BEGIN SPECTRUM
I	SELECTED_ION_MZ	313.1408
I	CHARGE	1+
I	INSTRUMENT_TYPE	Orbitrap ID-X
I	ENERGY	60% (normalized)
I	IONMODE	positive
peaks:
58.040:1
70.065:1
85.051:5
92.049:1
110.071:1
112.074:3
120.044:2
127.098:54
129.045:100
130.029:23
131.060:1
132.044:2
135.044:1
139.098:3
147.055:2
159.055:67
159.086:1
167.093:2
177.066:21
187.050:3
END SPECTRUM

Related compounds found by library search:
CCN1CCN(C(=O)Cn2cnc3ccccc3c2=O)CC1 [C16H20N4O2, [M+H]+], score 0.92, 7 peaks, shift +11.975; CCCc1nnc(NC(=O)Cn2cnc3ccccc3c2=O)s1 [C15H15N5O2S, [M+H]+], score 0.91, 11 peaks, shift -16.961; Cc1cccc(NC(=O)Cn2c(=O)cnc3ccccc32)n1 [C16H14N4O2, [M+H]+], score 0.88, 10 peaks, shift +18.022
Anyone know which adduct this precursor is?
[M+H]+
Neutral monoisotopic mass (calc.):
312.1335
Elemental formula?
C15H16N6O2
Precursor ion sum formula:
C15H17N6O2+
Main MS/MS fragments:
159.055 C9H7N2O+; 130.029 C8H4NO+; 129.045 C8H5N2+; 127.098 C5H11N4+; 85.051 C2H5N4+
What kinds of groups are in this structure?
amide; benzene ring; pyrimidine
Structure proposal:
CC(C)c1nc(NC(=O)Cn2cnc3ccccc3c2=O)n[nH]1
